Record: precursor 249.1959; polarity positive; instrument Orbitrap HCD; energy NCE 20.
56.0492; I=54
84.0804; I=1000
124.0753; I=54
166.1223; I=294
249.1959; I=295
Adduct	[M+H]+
Neutral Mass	248.1889
Formula	C15H24N2O
Name	2-isopropoxy-5-methyl-4-(piperidin-4-yl)aniline
Smiles	Cc1cc(N)c(OC(C)C)cc1C1CCNCC1
